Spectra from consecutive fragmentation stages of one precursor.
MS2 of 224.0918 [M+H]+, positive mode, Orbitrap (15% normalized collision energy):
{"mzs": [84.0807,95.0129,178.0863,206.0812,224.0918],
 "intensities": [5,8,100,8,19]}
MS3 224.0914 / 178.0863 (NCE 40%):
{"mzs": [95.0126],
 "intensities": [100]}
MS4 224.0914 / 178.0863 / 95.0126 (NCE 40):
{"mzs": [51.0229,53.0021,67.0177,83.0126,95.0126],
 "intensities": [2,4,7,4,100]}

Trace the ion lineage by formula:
C11H14NO4+, minus CH2O2 gives C10H12NO2+, minus C5H9N gives C5H3O2+
Question: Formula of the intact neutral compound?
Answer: C11H13NO4
Question: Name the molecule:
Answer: 1-(furan-2-carbonyl)piperidine-2-carboxylic acid
Question: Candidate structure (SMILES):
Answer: O=C(O)C1CCCCN1C(=O)c1ccco1
